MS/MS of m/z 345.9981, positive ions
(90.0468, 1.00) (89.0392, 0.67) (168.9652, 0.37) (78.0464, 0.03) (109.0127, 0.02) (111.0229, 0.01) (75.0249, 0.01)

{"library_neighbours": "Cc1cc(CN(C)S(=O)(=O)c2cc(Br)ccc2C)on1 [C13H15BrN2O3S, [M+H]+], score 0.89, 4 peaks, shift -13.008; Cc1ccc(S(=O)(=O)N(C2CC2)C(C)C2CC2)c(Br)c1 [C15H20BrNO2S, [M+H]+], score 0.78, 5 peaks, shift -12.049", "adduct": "[M+H]+", "neutral_mass": "344.9895", "formula": "C10H12BrN5O2S", "name": "2-bromo-4-methyl-N-[(2-methyl-2H-1,2,3,4-tetrazol-5-yl)methyl]benzene-1-sulfonamide", "smiles": "Cc1ccc(S(=O)(=O)NCc2nnn(C)n2)c(Br)c1", "instrument": "Bruker timsTOF Pro 2", "collision_energy": "60 eV", "ccs": "165.1"}
